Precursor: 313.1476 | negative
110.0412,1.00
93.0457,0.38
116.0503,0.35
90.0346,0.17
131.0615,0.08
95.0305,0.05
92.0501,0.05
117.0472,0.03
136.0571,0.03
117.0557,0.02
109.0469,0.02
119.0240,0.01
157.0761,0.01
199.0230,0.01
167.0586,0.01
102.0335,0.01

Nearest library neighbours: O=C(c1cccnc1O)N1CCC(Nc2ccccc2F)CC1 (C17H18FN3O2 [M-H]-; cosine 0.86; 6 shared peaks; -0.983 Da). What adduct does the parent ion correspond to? [M-H]-. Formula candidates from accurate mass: C17H19FN4O (+1.9 ppm), C18H28Cl2 (-6.1 ppm), C10H16F2N10 (+6.8 ppm), C14H29ClFO2P (-9.2 ppm), C19H22O4 (+9.8 ppm); 35 CHNOPSFCl formulas within 10 ppm. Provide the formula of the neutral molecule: C17H19FN4O. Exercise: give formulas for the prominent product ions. 131.0615 C8H7N2-; 116.0503 C8H6N-; 110.0412 C6H5FN-; 93.0457 C5H5N2-; 90.0346 C6H4N-. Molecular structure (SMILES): CC1CN(C(=O)Nc2cccnc2)CCN1c1ccccc1F. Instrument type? Bruker timsTOF Pro 2. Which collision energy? 60 eV. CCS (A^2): 178.4.
